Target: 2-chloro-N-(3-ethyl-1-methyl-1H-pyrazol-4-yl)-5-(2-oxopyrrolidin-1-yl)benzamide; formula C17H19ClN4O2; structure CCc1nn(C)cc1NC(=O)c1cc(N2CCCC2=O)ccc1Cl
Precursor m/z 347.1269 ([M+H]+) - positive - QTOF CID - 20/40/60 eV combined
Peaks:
130.0655 Th / 8, 131.0730 Th / 6, 138.0109 Th / 10, 139.0152 Th / 6, 166.0059 Th / 13, 194.0371 Th / 46, 222.0322 Th / 87, 347.1288 Th / 100
Collision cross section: 188.6
